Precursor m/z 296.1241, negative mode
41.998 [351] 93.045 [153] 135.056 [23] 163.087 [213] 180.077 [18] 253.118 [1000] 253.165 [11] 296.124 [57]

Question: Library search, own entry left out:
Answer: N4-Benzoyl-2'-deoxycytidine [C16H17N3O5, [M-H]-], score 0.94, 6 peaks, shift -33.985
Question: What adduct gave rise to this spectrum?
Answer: [M-H]-
Question: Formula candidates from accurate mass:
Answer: C14H20FN3OS (+0.9 ppm), C12H22F2NO3P (+2.8 ppm), C13H19N3O5 (-3.7 ppm), C9H15F4N7 (-3.8 ppm), C12H25FNO2PS (-4.7 ppm); 11 CHNOPSFCl formulas within 5 ppm
Question: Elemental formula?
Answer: C13H19N3O5
Question: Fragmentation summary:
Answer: 253.118 C12H17N2O4-, 93.045 C5H5N2-, 41.998 CNO-
Question: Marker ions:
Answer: 41.998 = cyanate
Question: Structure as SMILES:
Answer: CC(C)C(=O)Nc1ccn(C2CC(O)C(CO)O2)c(=O)n1
Question: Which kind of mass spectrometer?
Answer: Orbitrap ID-X
Question: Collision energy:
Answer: NCE 30%
